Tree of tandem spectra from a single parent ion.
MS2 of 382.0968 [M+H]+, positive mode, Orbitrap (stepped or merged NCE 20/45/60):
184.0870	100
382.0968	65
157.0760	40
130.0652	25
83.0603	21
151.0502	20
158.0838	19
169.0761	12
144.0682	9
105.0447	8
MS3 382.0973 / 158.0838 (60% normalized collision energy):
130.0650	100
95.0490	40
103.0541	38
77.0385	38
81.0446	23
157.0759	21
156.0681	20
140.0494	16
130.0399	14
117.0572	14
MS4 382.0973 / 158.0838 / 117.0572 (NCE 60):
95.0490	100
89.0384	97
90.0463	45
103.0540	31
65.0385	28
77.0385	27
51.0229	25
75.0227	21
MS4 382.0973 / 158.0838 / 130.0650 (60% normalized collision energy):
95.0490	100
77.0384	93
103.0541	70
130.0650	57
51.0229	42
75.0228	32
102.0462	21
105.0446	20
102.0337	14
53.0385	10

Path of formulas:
C18H16N5O3S+, minus C8H6N3O3S gives C10H10N2+, minus C2H3N gives C8H7N+
C18H16N5O3S+, minus C8H6N3O3S gives C10H10N2+, minus CH2N gives C9H8N+
formula: C18H15N5O3S
smiles: O=c1[nH]c2ccc(S(=O)(=O)N3Cc4cnn(-c5ccccc5)c4C3)cc2[nH]1
